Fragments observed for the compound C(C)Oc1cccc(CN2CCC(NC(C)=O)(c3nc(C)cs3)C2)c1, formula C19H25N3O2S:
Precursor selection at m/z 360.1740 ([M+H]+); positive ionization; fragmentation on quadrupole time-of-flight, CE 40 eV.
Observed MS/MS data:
77.040:33[C6H5+] 79.055:70[C6H7+] 91.055:98[C7H7+] 107.050:189[C7H7O+] 107.087:21[C8H11+] 135.081:999[C9H11O+] 140.054:24[C7H10NS+] 165.049:55[C8H9N2S+] 209.075:29[C10H13N2OS+] 301.138:37[C17H21N2OS+]
